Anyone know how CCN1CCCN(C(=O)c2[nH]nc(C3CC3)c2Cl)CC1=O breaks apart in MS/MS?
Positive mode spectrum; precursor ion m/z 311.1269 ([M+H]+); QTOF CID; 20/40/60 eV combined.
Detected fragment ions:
72.081:12[C4H10N+] 77.039:28 84.081:9[C5H10N+] 169.017:100[C7H6ClN2O+] 226.075:15[C10H13ClN3O+] 240.091:7[C11H15ClN3O+] 266.070:36[C12H13ClN3O2+] 283.133:21[C13H20ClN4O+] 311.128:65[C14H20ClN4O2+]
